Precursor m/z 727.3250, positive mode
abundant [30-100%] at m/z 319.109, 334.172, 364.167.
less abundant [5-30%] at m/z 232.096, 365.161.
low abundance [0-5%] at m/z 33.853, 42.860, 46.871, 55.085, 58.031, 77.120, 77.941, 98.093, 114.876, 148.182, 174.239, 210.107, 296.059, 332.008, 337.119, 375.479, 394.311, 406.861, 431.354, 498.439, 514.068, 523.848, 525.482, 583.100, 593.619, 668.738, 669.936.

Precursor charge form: [2M+H]+. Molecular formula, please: C21H21N3O3. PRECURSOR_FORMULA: C42H43N6O6+. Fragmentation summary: 364.167 C21H22N3O3+; 319.109 C19H15N2O3+. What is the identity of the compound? N-{[3-(ethylcarbamoyl)phenyl]methyl}-4-methyl-2-phenyl-1,3-oxazole-5-carboxamide. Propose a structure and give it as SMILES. CCNC(=O)c1cccc(CNC(=O)c2oc(-c3ccccc3)nc2C)c1. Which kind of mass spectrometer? Bruker timsTOF Pro 2. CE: stepped 20/40/60 eV. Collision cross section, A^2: 254.0.
